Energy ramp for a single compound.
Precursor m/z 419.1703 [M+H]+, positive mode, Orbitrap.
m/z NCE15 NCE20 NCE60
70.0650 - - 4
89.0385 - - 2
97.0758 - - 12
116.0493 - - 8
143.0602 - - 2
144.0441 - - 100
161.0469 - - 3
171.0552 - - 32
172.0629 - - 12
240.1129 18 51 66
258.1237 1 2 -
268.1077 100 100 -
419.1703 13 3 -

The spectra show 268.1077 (C15H14N3O2+) as the strongest signal at low energy, with 144.0441 (C9H6NO+) taking its place at high energy.
{"fragments": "268.1077 C15H14N3O2+; 240.1129 C14H14N3O+; 172.0629 C10H8N2O+; 171.0552 C10H7N2O+; 144.0441 C9H6NO+", "formula": "C23H22N4O4", "smiles": "CCCc1nnc(-c2cc3ccccc3n2CC(=O)Nc2ccc3c(c2)OCCO3)o1"}
